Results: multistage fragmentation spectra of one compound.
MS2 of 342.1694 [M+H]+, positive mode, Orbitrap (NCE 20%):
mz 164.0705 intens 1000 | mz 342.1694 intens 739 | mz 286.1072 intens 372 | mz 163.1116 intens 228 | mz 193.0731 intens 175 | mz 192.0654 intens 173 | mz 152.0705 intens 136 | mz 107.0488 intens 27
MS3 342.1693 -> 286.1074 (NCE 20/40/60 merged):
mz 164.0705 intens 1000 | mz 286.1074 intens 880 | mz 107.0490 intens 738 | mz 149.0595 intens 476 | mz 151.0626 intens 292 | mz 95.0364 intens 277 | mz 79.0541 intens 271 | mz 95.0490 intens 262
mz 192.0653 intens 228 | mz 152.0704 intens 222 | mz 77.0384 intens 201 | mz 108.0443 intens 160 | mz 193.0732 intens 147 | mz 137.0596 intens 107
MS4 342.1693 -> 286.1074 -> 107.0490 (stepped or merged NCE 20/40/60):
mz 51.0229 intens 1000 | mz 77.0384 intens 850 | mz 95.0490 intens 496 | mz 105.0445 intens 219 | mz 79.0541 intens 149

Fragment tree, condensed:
C20H24NO4+ -(C4H8)-> C16H16NO4+ -(C9H9NO3)-> C7H7O+
Formula:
C20H23NO4
Inferred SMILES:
CCC(C)c1ccc(OCC(=O)Nc2ccc3c(c2)OCCO3)cc1
